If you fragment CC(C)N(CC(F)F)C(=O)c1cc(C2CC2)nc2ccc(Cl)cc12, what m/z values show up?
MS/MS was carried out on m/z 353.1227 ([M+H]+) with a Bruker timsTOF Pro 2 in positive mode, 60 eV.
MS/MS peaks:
[140.050, 7]
[141.058, 10]
[162.011, 20]
[164.027, 6]
[167.074, 38]
[168.081, 20] (C12H10N+)
[174.011, 6]
[176.027, 15]
[188.027, 18]
[202.043, 27]
[203.050, 100]
[220.053, 11]
[236.065, 14]
[263.075, 7]
[311.076, 9] (C15H14ClF2N2O+)
